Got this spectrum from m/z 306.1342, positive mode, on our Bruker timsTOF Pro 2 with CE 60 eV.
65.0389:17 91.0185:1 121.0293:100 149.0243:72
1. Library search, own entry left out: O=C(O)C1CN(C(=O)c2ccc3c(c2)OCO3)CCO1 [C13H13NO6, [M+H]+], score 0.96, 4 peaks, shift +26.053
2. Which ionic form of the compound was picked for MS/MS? [M+H]+
3. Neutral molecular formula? C16H19NO5
4. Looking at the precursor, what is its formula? C16H20NO5+
5. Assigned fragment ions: 149.0243 C8H5O3+, 121.0293 C7H5O2+, 65.0389 C5H5+
6. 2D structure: COC(=O)C1(NC(=O)c2ccc3c(c2)OCO3)CCCCC1
